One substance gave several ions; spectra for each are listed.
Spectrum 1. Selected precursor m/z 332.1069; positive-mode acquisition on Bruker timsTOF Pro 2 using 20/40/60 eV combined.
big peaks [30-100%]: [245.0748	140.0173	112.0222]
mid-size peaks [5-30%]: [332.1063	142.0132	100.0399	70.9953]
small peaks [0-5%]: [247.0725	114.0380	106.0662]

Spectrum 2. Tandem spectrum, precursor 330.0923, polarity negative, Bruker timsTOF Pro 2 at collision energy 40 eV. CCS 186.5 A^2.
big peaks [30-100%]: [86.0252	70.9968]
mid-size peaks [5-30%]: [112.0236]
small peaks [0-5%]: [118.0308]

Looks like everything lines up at 331.0996 from 332.1069 as [M+H]+; 331.0996 from 330.0923 as [M-H]- neutral.
{"formula": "C16H17N3O3S", "fragments": "from the [M-H]- precursor, 112.0236 C5H6NS-, 86.0252 C3H4NO2-", "smiles": "O=C1OCCN1Cc1ccc(NC(=O)c2sc(C)nc2C)cc1", "name": "2,4-dimethyl-N-{4-[(2-oxo-1,3-oxazolidin-3-yl)methyl]phenyl}-1,3-thiazole-5-carboxamide"}
